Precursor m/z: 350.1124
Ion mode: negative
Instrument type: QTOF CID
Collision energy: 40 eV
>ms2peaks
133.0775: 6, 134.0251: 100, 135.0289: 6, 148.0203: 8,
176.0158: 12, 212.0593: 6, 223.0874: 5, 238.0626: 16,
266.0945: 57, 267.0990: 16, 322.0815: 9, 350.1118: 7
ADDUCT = [M-H]-
NEUTRAL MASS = 351.1195
FRAGMENTS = 266.0945 C15H12N3O2-, 238.0626 C13H8N3O2-, 134.0251 C7H4NO2-
FORMULA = C17H16F3N3O2
GROUPS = amide, aniline nitrogen, benzene ring, pyridine, trifluoromethyl
SMILES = C1CC1Nc1ccc(C(=O)Nc2cccc(OCC(F)(F)F)c2)cn1
